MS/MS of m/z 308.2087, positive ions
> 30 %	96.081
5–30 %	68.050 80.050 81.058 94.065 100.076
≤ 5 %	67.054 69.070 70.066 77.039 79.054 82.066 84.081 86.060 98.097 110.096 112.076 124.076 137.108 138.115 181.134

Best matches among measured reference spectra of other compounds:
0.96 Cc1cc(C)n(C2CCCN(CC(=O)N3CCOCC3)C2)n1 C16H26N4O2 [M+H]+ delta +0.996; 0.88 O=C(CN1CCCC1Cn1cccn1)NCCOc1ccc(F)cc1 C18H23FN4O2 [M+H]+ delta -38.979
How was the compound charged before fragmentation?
[M+H]+
What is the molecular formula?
C15H25N5O2
Annotated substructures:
amide, tertiary amine, piperidine, morpholine
Compound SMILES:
Cc1nc(C)n(C2CCCN(CC(=O)N3CCOCC3)C2)n1
MS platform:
Bruker timsTOF Pro 2
Collision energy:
60 eV
Collision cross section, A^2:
174.4
